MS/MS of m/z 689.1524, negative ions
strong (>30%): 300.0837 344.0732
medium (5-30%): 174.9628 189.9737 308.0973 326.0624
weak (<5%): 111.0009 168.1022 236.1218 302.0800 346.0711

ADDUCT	[2M-H]-
NEUTRAL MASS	345.0802
FORMULA	C15H20ClNO4S
SMILES	C1(CCCC(=O)O)CCCCN1S(=O)(=O)c1ccc(Cl)cc1
INSTRUMENT	Bruker timsTOF Pro 2
COLLISION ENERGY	60 eV
CCS	243.3
